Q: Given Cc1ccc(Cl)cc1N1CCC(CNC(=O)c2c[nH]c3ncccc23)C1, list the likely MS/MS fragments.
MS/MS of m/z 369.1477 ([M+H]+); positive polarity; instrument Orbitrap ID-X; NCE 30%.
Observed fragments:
145.0395 100 C8H5N2O+
225.1154 64 C12H18ClN2+
208.0889 6 C12H15ClN+
